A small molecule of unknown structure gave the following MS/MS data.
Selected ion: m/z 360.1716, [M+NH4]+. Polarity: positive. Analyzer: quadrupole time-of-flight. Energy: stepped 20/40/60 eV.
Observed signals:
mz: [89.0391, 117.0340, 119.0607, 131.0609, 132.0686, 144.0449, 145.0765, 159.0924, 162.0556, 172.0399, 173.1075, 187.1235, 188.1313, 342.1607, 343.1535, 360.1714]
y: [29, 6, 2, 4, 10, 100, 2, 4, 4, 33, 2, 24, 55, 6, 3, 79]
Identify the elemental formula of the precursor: C19H23FN3O3+
State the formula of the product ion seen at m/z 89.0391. C7H5+
Elemental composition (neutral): C19H19FN2O3
How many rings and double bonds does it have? 11
Best-matching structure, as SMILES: Cc1ccc(CN2CCC(NC(=O)c3ccc(O)cc3F)C2=O)cc1
